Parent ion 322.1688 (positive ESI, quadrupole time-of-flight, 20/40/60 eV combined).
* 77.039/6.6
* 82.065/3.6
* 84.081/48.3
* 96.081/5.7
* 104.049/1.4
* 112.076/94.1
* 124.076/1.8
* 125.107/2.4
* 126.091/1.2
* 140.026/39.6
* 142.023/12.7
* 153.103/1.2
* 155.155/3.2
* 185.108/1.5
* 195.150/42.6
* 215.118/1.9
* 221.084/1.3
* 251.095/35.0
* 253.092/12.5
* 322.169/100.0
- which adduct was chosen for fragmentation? [M+H]+
- Possible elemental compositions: C10H23F4N5S (+1.5 ppm), C17H24ClN3O (+2.3 ppm), C16H29Cl2NO (-3.4 ppm), C18H27NS2 (+9.4 ppm); 26 CHNOPSFCl formulas within 10 ppm
- What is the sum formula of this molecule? C17H24ClN3O
- Exercise: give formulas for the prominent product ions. 251.095 C13H16ClN2O+, 195.150 C11H19N2O+, 140.026 C7H7ClN+, 112.076 C6H10NO+, 84.081 C5H10N+
- Enter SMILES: O=C(CNc1ccccc1Cl)N1CCCC1CN1CCCC1
